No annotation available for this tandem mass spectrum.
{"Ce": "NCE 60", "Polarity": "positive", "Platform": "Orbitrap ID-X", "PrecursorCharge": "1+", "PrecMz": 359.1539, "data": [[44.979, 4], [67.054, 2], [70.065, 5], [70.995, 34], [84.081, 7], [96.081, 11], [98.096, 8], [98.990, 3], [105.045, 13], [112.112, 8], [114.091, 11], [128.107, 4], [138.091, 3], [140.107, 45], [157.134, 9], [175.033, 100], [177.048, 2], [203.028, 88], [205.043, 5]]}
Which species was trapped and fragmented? [M+H]+
Anyone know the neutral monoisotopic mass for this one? 358.1463
State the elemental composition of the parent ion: C18H23N4O2S+
Interpreted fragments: 203.028 C10H7N2OS+, 175.033 C9H7N2S+, 140.107 C8H14NO+, 114.091 C6H12NO+, 105.045 C6H5N2+
Elemental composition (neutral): C18H22N4O2S
Functional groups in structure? amide; tertiary amine; pyridine; morpholine; pyrrolidine; thiazole
Putative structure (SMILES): O=C(Cc1csc(-c2ccccn2)n1)NCC1CN2CCCC2CO1
